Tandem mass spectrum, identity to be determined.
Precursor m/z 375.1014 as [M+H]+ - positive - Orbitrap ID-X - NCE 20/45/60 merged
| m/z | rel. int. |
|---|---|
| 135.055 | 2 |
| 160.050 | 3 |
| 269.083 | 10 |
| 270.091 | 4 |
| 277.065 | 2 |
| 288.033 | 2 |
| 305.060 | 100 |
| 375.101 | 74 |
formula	C18H16ClFN4O2
groups	aniline nitrogen, benzene ring, pyrimidine, aryl fluoride, aryl chloride
smiles	c1c(Nc2ncnc3cc(OC4CCOC4)c(N)cc23)ccc(F)c1Cl
